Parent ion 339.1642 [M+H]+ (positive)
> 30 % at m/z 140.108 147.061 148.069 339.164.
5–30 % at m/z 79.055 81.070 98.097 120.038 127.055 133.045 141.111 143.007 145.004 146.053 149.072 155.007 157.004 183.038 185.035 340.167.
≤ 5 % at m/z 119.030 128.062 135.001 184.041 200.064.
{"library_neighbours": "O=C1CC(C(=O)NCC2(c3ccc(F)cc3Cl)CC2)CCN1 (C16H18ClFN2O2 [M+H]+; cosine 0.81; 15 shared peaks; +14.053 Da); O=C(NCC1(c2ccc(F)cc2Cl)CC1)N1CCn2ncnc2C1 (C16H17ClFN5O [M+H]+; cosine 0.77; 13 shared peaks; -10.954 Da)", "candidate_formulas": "C14H26O9 (-2.2 ppm), C18H24ClFN2O (+2.4 ppm), C15H28ClFN2OS (-7.6 ppm), C19H19FN4O (+7.8 ppm), C12H27N4O3PS (+8.2 ppm); 46 CHNOPSFCl formulas within 10 ppm", "formula": "C18H24ClFN2O", "fragments": "183.038 C10H9ClF+; 155.007 C8H5ClF+; 148.069 C10H9F+; 147.061 C10H8F+; 143.007 C7H5ClF+; 140.108 C8H14NO+; 98.097 C6H12N+; 81.070 C6H9+", "smiles": "CC(=O)NC1CCC(NCC2(c3ccc(F)cc3Cl)CC2)CC1", "name": "N-[4-({[1-(2-chloro-4-fluorophenyl)cyclopropyl]methyl}amino)cyclohexyl]acetamide", "instrument": "Bruker timsTOF Pro 2", "collision_energy": "stepped 20/40/60 eV", "ccs": "186.1"}
